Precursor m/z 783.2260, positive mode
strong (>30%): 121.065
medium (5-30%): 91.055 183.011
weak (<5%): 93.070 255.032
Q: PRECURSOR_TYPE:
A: [2M+H]+
Q: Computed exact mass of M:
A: 391.1090
Q: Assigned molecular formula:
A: C19H21NO6S
Q: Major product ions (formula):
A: 255.032 C11H11O5S+; 183.011 C8H7O3S+; 121.065 C8H9O+; 93.070 C7H9+; 91.055 C7H7+
Q: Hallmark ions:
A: 91.055 = benzyl/tropylium
Q: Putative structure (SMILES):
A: COc1ccccc1CNC(=O)CCS(=O)(=O)c1ccc2c(c1)OCCO2
Q: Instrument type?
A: Bruker timsTOF Pro 2
Q: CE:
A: 60 eV
Q: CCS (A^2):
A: 267.8
